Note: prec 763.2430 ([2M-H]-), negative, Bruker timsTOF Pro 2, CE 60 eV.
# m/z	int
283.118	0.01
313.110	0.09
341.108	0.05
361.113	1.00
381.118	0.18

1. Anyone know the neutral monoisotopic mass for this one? 382.1253
2. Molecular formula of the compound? C17H17F3N4O3
